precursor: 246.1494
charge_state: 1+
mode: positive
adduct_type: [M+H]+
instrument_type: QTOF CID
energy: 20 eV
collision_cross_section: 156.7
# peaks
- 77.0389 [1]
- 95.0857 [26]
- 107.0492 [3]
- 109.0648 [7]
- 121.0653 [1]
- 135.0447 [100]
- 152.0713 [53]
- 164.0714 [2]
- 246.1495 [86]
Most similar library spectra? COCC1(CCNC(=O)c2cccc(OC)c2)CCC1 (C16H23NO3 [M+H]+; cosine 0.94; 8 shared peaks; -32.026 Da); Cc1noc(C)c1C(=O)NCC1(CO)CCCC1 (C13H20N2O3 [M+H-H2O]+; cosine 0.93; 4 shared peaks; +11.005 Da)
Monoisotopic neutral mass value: 245.1416
Deduce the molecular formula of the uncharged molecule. C15H19NO2
Putative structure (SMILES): COc1cccc(C(=O)NC2CCCC3CC32)c1
